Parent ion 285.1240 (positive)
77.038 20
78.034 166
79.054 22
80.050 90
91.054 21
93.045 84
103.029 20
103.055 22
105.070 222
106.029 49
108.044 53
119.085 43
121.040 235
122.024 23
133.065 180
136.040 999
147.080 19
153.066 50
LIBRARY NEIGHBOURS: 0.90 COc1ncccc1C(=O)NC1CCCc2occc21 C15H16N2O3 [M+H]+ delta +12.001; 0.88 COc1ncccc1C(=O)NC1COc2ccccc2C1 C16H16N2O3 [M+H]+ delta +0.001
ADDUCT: [M+H]+
FORMULA: C16H16N2O3
FRAGMENTS: 136.040 C7H6NO2+, 121.040 C6H5N2O+, 105.070 C8H9+
SMILES: c1cccc2c1C(NC(=O)c1cccnc1OC)CCO2
INSTRUMENT: Bruker timsTOF Pro 2
COLLISION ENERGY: 40 eV
CCS: 168.2
